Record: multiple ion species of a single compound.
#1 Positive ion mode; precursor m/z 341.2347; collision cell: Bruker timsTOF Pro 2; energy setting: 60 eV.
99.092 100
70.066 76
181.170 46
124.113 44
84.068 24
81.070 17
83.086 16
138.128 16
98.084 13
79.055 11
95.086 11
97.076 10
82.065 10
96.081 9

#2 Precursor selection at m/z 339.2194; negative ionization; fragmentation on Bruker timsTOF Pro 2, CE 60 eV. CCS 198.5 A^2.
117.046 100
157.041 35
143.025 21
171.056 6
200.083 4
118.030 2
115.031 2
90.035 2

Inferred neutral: 340.2274 from 341.2347 as [M+H]+; 340.2267 from 339.2194 as [M-H]-
Q: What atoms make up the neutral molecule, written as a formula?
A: C20H28N4O
Q: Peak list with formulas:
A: from the [M+H]+ precursor, 181.170 C11H21N2+, 124.113 C8H14N+, 99.092 C5H11N2+, 84.068 C4H8N2+, 70.066 C4H8N+
Q: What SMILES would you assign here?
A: C(CC(=O)Nc1ccc(C#N)cc1)N1CCN(C2CCCCC2)CC1
